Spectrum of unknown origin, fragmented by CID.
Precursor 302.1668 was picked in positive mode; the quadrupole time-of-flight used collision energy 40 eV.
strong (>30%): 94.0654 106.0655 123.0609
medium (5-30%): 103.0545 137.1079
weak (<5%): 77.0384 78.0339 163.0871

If [M+H]+ is correct, the neutral compound is 302.1668 - 1.0073 = 301.1595 Da.
Taking C17H20FN3O from the 21 candidates at 10 ppm (+1.6 ppm error, RDBE 9).
Main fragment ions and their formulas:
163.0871 C9H11N2O+, loss of C8H10FN
137.1079 C8H13N2+, loss of C9H8FNO
123.0609 C8H8F+, loss of C9H13N3O
106.0655 C7H8N+, loss of C10H13FN2O
103.0545 C8H7+, loss of C9H14FN3O
94.0654 C6H8N+, loss of C11H13FN2O
Structural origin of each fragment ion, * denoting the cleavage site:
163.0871 *C(=O)N(C)CCc1ccccn1
137.1079 *N(C)CCc1ccccn1
123.0609 *C(C)c1ccc(F)cc1
106.0655 *CCc1ccccn1
It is 1-[1-(4-fluorophenyl)ethyl]-3-methyl-3-[2-(pyridin-2-yl)ethyl]urea, C17H20FN3O; SMILES string CC(NC(=O)N(C)CCc1ccccn1)c1ccc(F)cc1.
